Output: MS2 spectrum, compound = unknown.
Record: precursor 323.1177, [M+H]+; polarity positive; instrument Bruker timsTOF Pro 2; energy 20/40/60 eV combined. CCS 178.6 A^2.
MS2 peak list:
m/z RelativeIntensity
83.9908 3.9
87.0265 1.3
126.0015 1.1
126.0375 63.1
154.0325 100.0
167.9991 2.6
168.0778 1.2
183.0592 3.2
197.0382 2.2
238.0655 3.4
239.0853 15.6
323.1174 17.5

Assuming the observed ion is [M+H]+, M is 323.1177 - 1.0073 = 322.1104 Da.
Of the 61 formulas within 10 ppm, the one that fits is C14H18N4O3S (+1.4 ppm, RDBE 8).
Peak-by-peak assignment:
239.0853 C11H15N2O2S+, loss of C3H4N2O
183.0592 C8H11N2OS+, loss of C6H8N2O2
154.0325 C7H8NOS+, loss of C7H11N3O2
126.0375 C6H8NS+, loss of C8H11N3O3
83.9908 C3H2NS+, loss of C11H17N3O3
Matched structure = 3-(5-methyl-1,3,4-oxadiazol-2-yl)-4-(2-propyl-1,3-thiazole-5-carbonyl)morpholine, C14H18N4O3S, CCCc1ncc(C(=O)N2CCOCC2c2nnc(C)o2)s1
